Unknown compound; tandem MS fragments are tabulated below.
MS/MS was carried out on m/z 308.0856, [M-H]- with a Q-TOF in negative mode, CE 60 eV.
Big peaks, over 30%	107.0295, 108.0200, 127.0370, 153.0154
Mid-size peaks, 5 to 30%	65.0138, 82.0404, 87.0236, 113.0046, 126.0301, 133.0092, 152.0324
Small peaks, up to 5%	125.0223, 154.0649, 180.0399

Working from [M-H]-: M = 308.0856 + 1.0073 = 309.0929 Da.
Formula: C14H13F2N3O3, +1.2 ppm, RDBE 9 (one of 50 candidates at 10 ppm).
Proposed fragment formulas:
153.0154 C8H3F2O-, loss of C6H9N3O2
127.0370 C7H5F2-, loss of C7H7N3O3
108.0200 C4H2N3O-, loss of C10H10F2O2
107.0295 C7H4F-, loss of C7H8FN3O3
82.0404 C3H4N3-, loss of C11H8F2O3
Substructures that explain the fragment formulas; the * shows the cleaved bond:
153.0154 *C(=O)Cc1ccc(F)c(F)c1
127.0370 *Cc1ccc(F)c(F)c1
82.0404 *Nc1cc(*)n[nH]1
This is ethyl 5-[2-(3,4-difluorophenyl)acetamido]-1H-pyrazole-3-carboxylate (C14H13F2N3O3): O(CC)C(=O)c1cc(NC(=O)Cc2ccc(F)c(F)c2)[nH]n1
